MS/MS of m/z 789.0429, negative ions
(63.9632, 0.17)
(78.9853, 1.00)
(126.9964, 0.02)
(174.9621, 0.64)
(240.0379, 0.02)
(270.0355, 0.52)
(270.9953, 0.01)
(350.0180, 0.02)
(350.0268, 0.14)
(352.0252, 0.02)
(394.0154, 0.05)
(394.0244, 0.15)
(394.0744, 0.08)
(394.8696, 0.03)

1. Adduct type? [2M-H]-
2. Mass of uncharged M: 395.0264
3. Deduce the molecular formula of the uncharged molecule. C14H18ClNO6S2
4. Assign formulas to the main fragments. 270.0355 C12H13ClNO2S-, 174.9621 C6H4ClO2S-, 78.9853 CH3O2S-, 63.9632 O2S-
5. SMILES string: CS(=O)(=O)CC1CCN(S(=O)(=O)c2ccc(C(=O)O)cc2Cl)CC1
6. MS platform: Bruker timsTOF Pro 2
7. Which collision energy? 60 eV
8. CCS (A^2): 267.0
